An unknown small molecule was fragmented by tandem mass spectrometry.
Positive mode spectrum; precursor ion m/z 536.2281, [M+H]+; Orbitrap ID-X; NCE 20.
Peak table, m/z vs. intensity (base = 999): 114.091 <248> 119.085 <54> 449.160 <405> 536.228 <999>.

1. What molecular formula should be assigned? C29H28F3N5O2
2. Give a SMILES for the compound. Cc1ccc(C(=O)Nc2cccc(C(F)(F)F)c2)cc1-c1ccc2nc(NCCN3CCOCC3)ncc2c1
3. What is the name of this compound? AMG-47a
